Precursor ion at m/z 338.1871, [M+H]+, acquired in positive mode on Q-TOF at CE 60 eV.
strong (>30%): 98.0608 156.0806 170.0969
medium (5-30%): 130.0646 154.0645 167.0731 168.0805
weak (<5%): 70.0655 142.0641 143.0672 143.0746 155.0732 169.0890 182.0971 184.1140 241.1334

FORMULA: C20H23N3O2
SMILES: CN1C(=O)CCC1C(=O)N1CCC(c2cccc3cnccc23)CC1
